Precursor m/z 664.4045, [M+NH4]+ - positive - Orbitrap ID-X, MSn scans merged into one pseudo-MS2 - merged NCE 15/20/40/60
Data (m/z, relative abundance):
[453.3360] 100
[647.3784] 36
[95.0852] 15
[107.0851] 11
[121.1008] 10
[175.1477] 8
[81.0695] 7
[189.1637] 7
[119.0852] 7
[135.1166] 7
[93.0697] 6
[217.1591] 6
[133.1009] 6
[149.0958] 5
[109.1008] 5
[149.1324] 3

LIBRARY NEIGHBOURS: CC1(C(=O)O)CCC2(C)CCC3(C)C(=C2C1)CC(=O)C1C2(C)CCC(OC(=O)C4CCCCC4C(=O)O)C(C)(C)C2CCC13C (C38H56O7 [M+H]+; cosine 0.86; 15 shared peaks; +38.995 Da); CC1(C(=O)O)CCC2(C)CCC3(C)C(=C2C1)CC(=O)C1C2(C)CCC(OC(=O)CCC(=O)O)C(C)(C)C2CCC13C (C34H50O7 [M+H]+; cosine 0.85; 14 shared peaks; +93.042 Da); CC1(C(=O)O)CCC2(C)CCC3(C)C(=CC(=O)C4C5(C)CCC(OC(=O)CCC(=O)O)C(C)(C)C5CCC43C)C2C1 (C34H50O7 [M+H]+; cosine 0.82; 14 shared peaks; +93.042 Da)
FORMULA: C36H54O10
CLASS: Lipids and lipid-like molecules > Prenol lipids
NP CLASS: Terpenoids > Triterpenoids
SMILES: CC1(C(=O)O)CCC2(C)CCC3(C)C(=CC(=O)C4C5(C)CCC(OC6OC(C(=O)O)C(O)C(O)C6O)C(C)(C)C5CCC43C)C2C1
NAME: Monoglucuronylglycyrrhetinic acid
REPORTED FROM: Glycyrrhiza uralensis, Glycyrrhiza inflata, Glycyrrhiza glabra
